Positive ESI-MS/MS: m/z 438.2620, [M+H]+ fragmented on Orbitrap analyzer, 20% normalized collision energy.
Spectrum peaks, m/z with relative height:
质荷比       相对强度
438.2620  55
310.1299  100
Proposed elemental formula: C23H31N7O2. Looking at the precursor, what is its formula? C23H32N7O2+. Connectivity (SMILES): c1(-c2nc(C(C)(C)C)no2)ccnc(-n2ncc(C(=O)N3CCN(CCC)CC3)c2C)c1.
